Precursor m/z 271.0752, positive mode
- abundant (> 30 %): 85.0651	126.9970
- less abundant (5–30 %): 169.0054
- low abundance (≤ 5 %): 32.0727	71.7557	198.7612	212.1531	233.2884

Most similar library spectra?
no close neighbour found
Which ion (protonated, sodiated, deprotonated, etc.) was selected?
[M+H]+
Composition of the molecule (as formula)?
C11H14N2O4S
Resolved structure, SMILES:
COC1CC(OC(=O)c2csc(NC(C)=O)n2)C1
MS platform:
Bruker timsTOF Pro 2
Which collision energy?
40 eV
CCS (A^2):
161.3
